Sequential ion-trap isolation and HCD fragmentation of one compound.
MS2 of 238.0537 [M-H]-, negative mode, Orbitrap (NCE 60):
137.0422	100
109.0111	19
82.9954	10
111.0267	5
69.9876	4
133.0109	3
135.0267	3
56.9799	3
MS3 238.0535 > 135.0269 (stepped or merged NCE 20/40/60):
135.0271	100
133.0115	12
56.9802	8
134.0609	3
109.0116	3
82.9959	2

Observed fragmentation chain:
C11H12NO3S- -(C3H5NO3)-> C8H7S-
1. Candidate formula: C11H13NO3S
2. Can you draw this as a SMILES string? O=C(O)CNC(=O)c1cc2c(s1)CCCC2
